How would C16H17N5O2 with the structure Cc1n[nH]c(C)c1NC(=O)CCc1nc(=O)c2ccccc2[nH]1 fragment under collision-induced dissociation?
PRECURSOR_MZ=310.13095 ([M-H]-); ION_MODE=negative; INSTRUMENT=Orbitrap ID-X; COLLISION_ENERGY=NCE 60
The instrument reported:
171.05542 100, 199.05025 12, 173.07106 8, 158.04761 3, 110.07171 2 (C5H8N3-)
